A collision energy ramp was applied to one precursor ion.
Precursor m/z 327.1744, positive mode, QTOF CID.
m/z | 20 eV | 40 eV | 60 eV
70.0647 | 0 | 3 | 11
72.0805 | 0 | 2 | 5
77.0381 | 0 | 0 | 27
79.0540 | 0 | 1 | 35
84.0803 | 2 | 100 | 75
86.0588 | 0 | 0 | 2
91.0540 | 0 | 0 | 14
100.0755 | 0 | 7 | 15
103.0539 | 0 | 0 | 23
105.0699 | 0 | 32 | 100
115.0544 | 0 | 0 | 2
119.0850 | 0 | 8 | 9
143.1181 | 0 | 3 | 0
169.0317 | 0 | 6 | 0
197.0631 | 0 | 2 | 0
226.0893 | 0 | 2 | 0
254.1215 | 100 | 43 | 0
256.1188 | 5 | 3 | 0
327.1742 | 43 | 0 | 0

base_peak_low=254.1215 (C13H20NO2S+); base_peak_high=105.0699 (C8H9+)
Precursor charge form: [M+H]+. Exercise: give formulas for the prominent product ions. 254.1215 C13H20NO2S+, 105.0699 C8H9+, 103.0539 C8H7+, 100.0755 C5H10NO+, 91.0540 C7H7+, 84.0803 C5H10N+, 77.0381 C6H5+, 70.0647 C4H8N+. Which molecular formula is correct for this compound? C16H26N2O3S. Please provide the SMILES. c1cc(C)cc(S(=O)(=O)CCN(CC)CC(=O)NCC)c1C.
